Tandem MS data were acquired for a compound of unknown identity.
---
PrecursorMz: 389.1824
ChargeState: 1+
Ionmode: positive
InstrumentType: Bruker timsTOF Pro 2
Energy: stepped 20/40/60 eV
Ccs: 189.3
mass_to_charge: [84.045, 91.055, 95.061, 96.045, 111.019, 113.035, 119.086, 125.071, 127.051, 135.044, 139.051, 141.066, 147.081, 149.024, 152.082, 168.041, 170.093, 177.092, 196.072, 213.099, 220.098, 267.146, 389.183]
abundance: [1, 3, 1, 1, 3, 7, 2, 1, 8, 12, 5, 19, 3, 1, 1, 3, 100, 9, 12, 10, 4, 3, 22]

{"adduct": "[M+H]+", "neutral_mass": "388.1747", "precursor_ion": "C19H25N4O5+", "formula": "C19H24N4O5", "rdbe": "10", "groups": "imide; urea; benzene ring; pyrrolidine", "name": "N-[2-(1,3-dioxaindan-5-yl)-2-methylpropyl]-3-methyl-2,4-dioxo-1,3,7-triazaspiro[4.4]nonane-7-carboxamide", "smiles": "CN1C(=O)NC2(CCN(C(=O)NCC(C)(C)c3ccc4c(c3)OCO4)C2)C1=O"}
